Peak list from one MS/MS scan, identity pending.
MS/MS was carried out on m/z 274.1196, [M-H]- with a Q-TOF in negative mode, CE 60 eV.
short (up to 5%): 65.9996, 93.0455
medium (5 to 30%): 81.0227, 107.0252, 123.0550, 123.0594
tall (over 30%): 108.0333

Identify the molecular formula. C14H17N3O3
Can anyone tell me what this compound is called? 4-ethynyl-4-hydroxy-N-(2-methoxypyridin-4-yl)piperidine-1-carboxamide
Structure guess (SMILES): C#CC1(O)CCN(C(=O)Nc2ccnc(OC)c2)CC1
